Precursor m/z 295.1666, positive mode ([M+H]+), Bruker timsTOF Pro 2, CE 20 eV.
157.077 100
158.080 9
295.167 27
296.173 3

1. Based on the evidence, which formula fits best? C16H18N6
2. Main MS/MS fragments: 157.077 C10H9N2+
3. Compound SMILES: c1ccc(-n2ccc(CNC3CCc4ncnn4C3)n2)cc1
